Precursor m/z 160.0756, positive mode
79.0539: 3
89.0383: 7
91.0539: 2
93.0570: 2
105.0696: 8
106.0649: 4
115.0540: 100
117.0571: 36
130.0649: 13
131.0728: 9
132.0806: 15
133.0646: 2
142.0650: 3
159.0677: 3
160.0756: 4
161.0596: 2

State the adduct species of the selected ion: [M+H]+. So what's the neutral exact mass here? 159.0684. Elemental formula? C10H9NO. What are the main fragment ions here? 132.0806 C9H10N+, 131.0728 C9H9N+, 130.0649 C9H8N+, 115.0540 C9H7+. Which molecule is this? 3-(furan-2-yl)aniline. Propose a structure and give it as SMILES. Nc1cccc(-c2ccco2)c1. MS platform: Orbitrap ID-X. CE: NCE 45.
